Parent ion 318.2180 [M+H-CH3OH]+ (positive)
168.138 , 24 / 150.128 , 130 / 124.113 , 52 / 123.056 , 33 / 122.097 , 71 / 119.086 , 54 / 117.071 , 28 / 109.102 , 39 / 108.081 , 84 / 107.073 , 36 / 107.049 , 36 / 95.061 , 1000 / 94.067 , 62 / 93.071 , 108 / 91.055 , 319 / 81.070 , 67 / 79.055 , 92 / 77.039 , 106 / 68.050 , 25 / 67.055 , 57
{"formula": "C19H31N3O3", "smiles": "C1CCC2(CC1)C(OCC)CC2N(C)C(=O)C(OC)c1cnn(C)c1", "instrument": "Bruker timsTOF Pro 2", "collision_energy": "60 eV", "ccs": "175.5"}
